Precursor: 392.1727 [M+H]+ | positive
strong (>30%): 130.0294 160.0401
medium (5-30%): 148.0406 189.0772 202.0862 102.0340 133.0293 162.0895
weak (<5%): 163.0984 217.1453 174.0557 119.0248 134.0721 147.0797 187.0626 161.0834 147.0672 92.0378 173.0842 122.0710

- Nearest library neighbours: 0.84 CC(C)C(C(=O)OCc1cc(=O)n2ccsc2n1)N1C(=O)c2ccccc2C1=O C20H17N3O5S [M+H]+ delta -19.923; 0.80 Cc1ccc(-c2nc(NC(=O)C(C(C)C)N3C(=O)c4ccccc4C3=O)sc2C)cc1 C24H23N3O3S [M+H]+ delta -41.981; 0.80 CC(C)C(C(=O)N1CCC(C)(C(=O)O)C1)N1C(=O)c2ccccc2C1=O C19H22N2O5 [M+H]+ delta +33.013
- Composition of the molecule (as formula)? C21H21N5O3
- Name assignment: N-{1,3-dimethyl-1H-pyrazolo[3,4-b]pyridin-5-yl}-2-(1,3-dioxo-2,3-dihydro-1H-isoindol-2-yl)-3-methylbutanamide
- Structure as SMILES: Cc1nn(C)c2ncc(NC(=O)C(C(C)C)N3C(=O)c4ccccc4C3=O)cc12
- MS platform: Bruker timsTOF Pro 2
- Energy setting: 60 eV
- Collision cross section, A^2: 201.1
